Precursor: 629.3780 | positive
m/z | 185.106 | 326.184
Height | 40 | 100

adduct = [2M+Na]+
formula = C17H25N3O2
precursor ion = C34H50N6NaO4+
groups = urea, pyridine, pyrrolidine
smiles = C1CCOCC1CNC(=O)N1CCCC1c1cccc(C)n1
instrument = Bruker timsTOF Pro 2
collision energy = stepped 20/40/60 eV
ccs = 252.0
